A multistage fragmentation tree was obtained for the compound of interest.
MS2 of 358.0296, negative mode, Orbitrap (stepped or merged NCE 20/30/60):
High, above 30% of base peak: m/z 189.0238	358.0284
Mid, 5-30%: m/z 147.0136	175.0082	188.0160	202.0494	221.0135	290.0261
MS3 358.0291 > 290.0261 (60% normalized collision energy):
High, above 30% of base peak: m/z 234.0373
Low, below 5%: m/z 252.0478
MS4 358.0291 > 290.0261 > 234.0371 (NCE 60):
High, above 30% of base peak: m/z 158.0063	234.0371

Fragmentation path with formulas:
C18H13ClNO3S- -(CH5ClO)-> C17H8NO2S- -(C2O2)-> C15H8NS-
Precursor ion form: [M-H]-
Molecular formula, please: C18H14ClNO3S
Can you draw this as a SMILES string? c1(Cl)ccccc1CSC1=Nc2ccccc2C(=O)C1C(=O)OC
